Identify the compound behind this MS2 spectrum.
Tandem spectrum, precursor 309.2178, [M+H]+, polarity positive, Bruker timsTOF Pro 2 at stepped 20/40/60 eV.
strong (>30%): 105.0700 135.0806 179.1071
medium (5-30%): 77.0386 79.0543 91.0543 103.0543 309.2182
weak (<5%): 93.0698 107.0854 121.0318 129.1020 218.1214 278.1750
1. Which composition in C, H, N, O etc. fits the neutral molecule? C17H28N2O3
2. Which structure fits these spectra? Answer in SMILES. CCOCc1cc(CN(C)CC2CC(O)CN2)ccc1OC
